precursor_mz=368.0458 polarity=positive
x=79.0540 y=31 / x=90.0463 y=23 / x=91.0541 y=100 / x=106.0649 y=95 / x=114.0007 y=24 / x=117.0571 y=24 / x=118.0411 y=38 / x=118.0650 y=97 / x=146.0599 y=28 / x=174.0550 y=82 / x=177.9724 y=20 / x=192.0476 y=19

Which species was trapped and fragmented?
[M+H]+
Formula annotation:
C15H14ClN3O4S
Report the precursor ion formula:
C15H15ClN3O4S+
Main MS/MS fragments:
174.0550 C10H8NO2+; 118.0650 C8H8N+; 106.0649 C7H8N+; 91.0541 C7H7+; 79.0540 C6H7+
Notable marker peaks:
91.0541 = benzyl/tropylium
Compound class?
Amino acids, peptides, and analogues
Tentative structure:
NC(C(=O)NC1C(=O)N2C(C(=O)O)=C(Cl)CSC12)c1ccccc1
Best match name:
cefaclor
Instrument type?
Orbitrap ID-X, MSn scans merged into one pseudo-MS2
Collision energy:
merged NCE 15/20/40/60
